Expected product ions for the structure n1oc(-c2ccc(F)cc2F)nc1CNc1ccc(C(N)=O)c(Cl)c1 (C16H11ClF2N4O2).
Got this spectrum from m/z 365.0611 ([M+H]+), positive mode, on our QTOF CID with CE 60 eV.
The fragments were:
strong (>30%): 102.0345 111.0002 138.0110 140.0269 141.0151 166.0059 183.0324
medium (5-30%): 75.0234 77.0394 104.0501 105.0578 112.0035 113.0192 136.9796
